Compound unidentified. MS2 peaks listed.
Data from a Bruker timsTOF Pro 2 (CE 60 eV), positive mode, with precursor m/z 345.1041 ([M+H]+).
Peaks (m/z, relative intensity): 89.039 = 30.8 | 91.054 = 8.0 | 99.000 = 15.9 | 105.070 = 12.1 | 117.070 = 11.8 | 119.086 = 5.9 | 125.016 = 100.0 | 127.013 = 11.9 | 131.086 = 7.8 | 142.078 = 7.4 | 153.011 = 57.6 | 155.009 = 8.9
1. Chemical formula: C15H21ClN2O3S
2. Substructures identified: amide; sulfonamide; benzene ring; pyrrolidine; aryl chloride
3. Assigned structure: O=C(c1ccc(C)cc1Cl)N1CCC(S(=O)(=O)NC(C)C)C1
